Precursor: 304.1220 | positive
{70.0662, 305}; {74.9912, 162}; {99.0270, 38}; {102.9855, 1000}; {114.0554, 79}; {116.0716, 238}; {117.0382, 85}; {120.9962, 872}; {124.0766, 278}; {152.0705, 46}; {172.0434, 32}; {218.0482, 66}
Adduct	[M+H]+
Candidate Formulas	C14H17N5OS (-2.2 ppm), C13H21NO5S (+2.2 ppm), C14H23ClNO2P (-2.5 ppm), C13H22ClN3OS (-8.2 ppm); 35 CHNOPSFCl formulas within 10 ppm
Formula	C13H21NO5S
Rdbe	4
Smiles	O=C(O)C1CCCN1C(=O)CCS(=O)(=O)C1CCCC1
Instrument	Bruker timsTOF Pro 2
Collision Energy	40 eV
Ccs	168.2
